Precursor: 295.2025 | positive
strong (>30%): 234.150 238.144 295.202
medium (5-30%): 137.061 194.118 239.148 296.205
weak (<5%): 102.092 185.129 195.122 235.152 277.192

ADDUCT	[M+H]+
FORMULA	C16H26N2O3
FRAGMENTS	238.144 C13H20NO3+; 234.150 C14H20NO2+; 194.118 C11H16NO2+; 137.061 C8H9O2+
NAME	2-[(2R,6S)-4-(5-ethyl-4-methylfuran-2-carbonyl)-2,6-dimethylpiperazin-1-yl]ethan-1-ol
SMILES	C(=O)(c1cc(C)c(CC)o1)N1CC(C)N(CCO)C(C)C1
INSTRUMENT	Bruker timsTOF Pro 2
COLLISION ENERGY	20 eV
CCS	175.3
